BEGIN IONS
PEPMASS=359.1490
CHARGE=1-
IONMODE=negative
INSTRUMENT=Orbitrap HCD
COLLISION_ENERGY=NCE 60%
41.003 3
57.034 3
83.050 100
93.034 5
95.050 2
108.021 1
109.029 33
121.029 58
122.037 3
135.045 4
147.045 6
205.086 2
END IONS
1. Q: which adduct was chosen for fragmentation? [M-H]-
2. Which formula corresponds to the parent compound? C20H24O6
3. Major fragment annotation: 147.045 C9H7O2-; 135.045 C8H7O2-; 122.037 C7H6O2-; 121.029 C7H5O2-; 109.029 C6H5O2-; 93.034 C6H5O-; 83.050 C5H7O-
4. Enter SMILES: COC(CCC(=O)CCc1ccc(O)c(O)c1)Cc1ccc(O)c(O)c1
